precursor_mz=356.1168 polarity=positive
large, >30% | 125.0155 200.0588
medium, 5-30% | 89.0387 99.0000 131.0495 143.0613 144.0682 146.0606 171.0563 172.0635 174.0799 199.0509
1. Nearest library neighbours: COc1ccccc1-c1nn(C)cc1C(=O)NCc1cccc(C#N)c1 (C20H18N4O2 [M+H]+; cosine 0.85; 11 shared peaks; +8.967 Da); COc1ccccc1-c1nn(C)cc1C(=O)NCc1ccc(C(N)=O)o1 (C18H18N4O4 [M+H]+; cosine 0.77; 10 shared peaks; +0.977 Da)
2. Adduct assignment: [M+H]+
3. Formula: C19H18ClN3O2
4. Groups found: amide; methoxy; benzene ring; pyrazole; aryl chloride
5. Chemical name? N-[(4-chlorophenyl)methyl]-3-(2-methoxyphenyl)-1-methyl-1H-pyrazole-4-carboxamide
6. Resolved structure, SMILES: COc1ccccc1-c1nn(C)cc1C(=O)NCc1ccc(Cl)cc1
7. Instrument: Bruker timsTOF Pro 2
8. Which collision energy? 60 eV
9. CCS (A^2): 189.6
